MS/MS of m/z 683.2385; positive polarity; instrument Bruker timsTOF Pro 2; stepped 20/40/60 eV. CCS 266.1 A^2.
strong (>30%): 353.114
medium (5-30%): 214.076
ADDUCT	[2M+Na]+
NEUTRAL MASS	330.1241
FORMULA	C15H15FN6O2
